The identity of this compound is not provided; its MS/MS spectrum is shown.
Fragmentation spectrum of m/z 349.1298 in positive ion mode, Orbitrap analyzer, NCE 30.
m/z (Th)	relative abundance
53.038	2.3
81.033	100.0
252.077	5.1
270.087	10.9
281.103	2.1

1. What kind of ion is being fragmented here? [M+H]+
2. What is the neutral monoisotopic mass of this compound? 348.1222
3. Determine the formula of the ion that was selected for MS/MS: C19H17N4O3+
4. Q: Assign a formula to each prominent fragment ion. 252.077 C14H10N3O2+, 81.033 C5H5O+
5. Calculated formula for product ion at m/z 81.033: C5H5O+
6. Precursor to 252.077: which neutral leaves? C5H7NO
7. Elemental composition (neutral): C19H16N4O3
8. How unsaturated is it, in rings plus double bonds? 14
9. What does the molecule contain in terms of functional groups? amide, benzene ring, pyridine, furan, pyrazole
10. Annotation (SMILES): Cc1nn(-c2ccccc2)c2[nH]cc(C(=O)NCc3ccco3)c(=O)c12
